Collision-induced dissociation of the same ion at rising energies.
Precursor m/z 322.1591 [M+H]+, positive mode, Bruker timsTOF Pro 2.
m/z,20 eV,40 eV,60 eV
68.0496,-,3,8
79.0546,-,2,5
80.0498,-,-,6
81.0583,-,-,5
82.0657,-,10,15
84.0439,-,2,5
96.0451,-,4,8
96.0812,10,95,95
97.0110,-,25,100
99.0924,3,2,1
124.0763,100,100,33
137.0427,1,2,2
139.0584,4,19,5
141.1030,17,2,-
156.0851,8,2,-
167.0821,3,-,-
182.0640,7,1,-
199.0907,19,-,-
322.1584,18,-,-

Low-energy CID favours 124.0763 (C7H10NO+), whereas high-energy CID favours 97.0110 (C5H5S+).
Note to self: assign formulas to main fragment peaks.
199.0907 C9H15N2OS+, 141.1030 C7H13N2O+, 139.0584 C8H11S+, 124.0763 C7H10NO+, 97.0110 C5H5S+, 96.0812 C6H10N+, 82.0657 C5H8N+
Give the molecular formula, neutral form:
C16H23N3O2S
Give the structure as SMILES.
CC(CNC(=O)NC1CC(=O)N(C2CC2)C1)Cc1cccs1
